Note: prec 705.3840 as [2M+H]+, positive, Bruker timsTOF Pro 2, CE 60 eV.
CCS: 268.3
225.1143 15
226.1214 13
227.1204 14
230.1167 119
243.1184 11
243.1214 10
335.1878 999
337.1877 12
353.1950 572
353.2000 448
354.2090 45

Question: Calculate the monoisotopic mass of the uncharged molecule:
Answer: 352.1899
Question: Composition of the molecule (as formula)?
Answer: C20H24N4O2
Question: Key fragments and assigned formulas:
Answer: 335.1878 C20H23N4O+; 230.1167 C14H16NO2+
Question: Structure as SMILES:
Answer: O=C(Nc1cc2n(n1)CCC2)c1cccc(NC(=O)C2CCCCC2)c1
Question: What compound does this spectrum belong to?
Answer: 3-cyclohexaneamido-N-{4H,5H,6H-pyrrolo[1,2-b]pyrazol-2-yl}benzamide
